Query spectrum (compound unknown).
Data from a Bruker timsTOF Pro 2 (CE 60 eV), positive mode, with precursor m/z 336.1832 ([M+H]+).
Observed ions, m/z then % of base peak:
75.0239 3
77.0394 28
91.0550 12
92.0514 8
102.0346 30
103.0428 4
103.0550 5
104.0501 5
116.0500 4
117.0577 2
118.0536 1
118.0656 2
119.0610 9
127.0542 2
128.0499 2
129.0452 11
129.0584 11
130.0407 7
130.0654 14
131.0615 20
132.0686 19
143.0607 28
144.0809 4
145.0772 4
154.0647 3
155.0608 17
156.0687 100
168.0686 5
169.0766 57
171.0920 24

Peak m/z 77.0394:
C6H5+
Anyone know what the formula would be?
C19H21N5O
What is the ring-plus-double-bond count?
12
Chemical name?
3-[3-(but-3-yn-1-yl)-3H-diazirin-3-yl]-N-[(1-cyclopropyl-1H-1,3-benzodiazol-2-yl)methyl]propanamide
Annotation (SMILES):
C1(CCC#C)(CCC(=O)NCc2nc3ccccc3n2C2CC2)N=N1
